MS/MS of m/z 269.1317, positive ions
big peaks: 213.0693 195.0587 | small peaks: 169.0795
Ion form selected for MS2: [M+H]+
What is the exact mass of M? 268.1245
Formula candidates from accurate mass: C13H20N2O2S (-0.5 ppm), C12H22ClFO3 (+1.0 ppm), C11H14F2N6 (-1.4 ppm), C21H16 (-2.9 ppm), C10H21FN2O3S (-4.7 ppm); 9 CHNOPSFCl formulas within 5 ppm
So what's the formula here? C13H20N2O2S
Identify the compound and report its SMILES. CC(C)(C)OC(=O)N1CCC(c2nccs2)CC1
Instrument: Orbitrap ID-X
CE: NCE 15
